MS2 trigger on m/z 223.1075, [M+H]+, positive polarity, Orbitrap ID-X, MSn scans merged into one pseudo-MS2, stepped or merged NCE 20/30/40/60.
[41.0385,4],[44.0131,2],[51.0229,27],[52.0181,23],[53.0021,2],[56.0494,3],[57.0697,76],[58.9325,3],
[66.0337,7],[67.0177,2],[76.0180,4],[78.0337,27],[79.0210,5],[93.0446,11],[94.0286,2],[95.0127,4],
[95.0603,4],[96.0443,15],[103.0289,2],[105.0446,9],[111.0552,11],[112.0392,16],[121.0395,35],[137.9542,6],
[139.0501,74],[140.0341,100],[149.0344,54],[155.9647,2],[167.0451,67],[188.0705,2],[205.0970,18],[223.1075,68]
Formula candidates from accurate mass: C9H16F2N2S (0.0 ppm), C11H14N2O3 (-1.0 ppm), C6H15ClN6O (+2.9 ppm). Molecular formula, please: C11H14N2O3. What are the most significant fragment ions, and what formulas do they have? 167.0451 C7H7N2O3+, 139.0501 C6H7N2O2+, 57.0697 C4H9+. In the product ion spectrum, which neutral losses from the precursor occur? C4H8 (butene) to 167.0451. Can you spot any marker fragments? 57.0697 = butyl cation. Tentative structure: c1nc(NC(=O)C(C)(C)C)ccc1C(=O)O.
